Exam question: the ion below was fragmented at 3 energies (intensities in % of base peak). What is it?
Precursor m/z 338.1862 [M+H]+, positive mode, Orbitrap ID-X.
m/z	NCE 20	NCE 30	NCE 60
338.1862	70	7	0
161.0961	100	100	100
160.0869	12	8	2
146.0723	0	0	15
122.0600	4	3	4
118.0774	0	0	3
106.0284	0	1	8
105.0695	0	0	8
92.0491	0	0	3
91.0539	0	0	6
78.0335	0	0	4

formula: C20H23N3O2
smiles: CC1=NN(C(=O)c2ccc(C(C)(C)C)cc2)C(O)(c2cccnc2)C1
